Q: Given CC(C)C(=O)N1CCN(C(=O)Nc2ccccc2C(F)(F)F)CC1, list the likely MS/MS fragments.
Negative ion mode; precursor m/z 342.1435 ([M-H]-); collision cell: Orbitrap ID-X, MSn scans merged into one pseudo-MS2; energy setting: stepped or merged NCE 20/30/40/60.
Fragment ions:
ABUNDANT (30-100%): 86.0610 [C4H8NO-] 155.1186 [C8H15N2O-] 342.1431 [C16H19F3N3O2-] | LESS ABUNDANT (5-30%): 41.9983 [CNO-] 186.0171 [C8H3F3NO-] | LOW ABUNDANCE (0-5%): 100.0763 [C5H10NO-]
